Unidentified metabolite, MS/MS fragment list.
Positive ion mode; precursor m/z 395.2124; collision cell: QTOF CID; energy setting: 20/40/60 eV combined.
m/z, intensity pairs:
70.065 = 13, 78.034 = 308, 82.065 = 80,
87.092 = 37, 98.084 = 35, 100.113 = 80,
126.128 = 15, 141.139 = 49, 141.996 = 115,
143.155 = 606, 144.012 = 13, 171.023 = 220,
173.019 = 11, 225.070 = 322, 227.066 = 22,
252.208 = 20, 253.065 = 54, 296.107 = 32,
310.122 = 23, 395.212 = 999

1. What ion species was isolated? [M+H]+
2. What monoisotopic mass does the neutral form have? 394.2039
3. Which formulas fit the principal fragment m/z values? 143.155 C8H19N2+, 141.996 C5H4NO2S+, 78.034 C5H4N+
4. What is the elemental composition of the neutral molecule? C19H30N4O3S
5. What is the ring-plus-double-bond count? 7
6. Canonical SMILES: CC(C)C1CN(C)CCN1C(=O)C1CCN(S(=O)(=O)c2cccnc2)CC1
